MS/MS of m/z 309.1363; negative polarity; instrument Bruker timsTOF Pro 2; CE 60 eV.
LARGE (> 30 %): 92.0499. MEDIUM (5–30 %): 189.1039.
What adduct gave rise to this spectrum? [M-H]-
Neutral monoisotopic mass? 310.1430
Predicted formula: C17H18N4O2
Main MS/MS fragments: 189.1039 C11H13N2O-; 92.0499 C6H6N-
Identity: N2-phenyl-N1-(pyridin-4-yl)pyrrolidine-1,2-dicarboxamide
In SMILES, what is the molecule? O=C(Nc1ccccc1)C1CCCN1C(=O)Nc1ccncc1
